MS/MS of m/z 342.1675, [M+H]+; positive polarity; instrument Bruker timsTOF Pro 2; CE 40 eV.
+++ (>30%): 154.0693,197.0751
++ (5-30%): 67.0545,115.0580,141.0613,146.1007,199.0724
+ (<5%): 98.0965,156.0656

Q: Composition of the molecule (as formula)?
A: C16H27N3OS2
Q: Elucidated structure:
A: CCc1nc(CCNC(=O)N(C)C2CCC(SC)C2)sc1C
